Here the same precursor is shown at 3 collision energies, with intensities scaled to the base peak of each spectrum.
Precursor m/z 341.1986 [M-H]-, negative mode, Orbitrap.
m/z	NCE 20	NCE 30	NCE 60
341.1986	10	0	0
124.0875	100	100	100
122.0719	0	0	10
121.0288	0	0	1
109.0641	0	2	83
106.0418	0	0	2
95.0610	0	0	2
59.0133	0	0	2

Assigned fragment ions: 124.0875 C6H10N3-, 109.0641 C5H7N3-. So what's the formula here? C19H26N4O2. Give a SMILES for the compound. CCc1cc(NC(=O)N2CCCC2Cc2cccc(OC)c2)n(C)n1.
